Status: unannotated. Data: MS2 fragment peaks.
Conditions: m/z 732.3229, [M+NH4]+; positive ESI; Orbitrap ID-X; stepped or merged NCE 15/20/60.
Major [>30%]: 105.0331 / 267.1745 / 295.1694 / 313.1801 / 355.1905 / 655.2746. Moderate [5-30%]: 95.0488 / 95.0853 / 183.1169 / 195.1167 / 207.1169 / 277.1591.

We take [M+NH4]+, so the intact neutral weighs 732.3229 - 18.0338 = 714.2891 Da.
Mass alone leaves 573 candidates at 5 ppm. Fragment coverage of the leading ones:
C32H43N8O9P 0.0 ppm, 100%
C40H49Cl2FO6 +0.1 ppm, 100%
C37H37F3N8O4 +0.1 ppm, 100%
C44H44Cl2N4O -0.2 ppm, 100%
C37H46O14 +0.4 ppm, 100%
Coverage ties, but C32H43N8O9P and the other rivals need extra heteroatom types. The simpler C37H46O14 is right (+0.4 ppm; RDBE 15).
How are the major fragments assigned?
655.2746 C35H43O12+, loss of C2H7NO2
105.0331 C7H5O+, loss of C30H45NO13; benzoyl
95.0853 C7H11+, loss of C30H39NO14
95.0488 C6H7O+, loss of C31H43NO13
Assign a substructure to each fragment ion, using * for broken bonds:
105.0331 *C(=O)c1ccccc1
What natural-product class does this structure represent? Terpenoids / Diterpenoids / Segetane diterpenoids
Natural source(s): Euphorbia paralias, Euphorbia segetalis
Structure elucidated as CC(=O)OCC(=O)OC1C2C(OC(=O)c3ccccc3)C(C)CC2(O)C(OC(C)=O)C2(C)C3CC(C)(C)C(=O)C3CC1(OC(C)=O)C2OC(C)=O; its formula is C37H46O14.
